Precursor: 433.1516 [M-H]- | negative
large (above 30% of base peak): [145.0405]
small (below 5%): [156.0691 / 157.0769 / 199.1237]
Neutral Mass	434.1590
Formula	C23H22N4O5
Precursor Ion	C23H21N4O5-
Fragments	145.0405 C8H5N2O-
Smiles	CC1(C)NC2N(C1=O)c1ccccc1C2(O)CC(C(=O)O)n1cnc2ccccc2c1=O
Name	Tryptoquivaline Q
Instrument	Orbitrap ID-X
Collision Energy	60% (normalized)
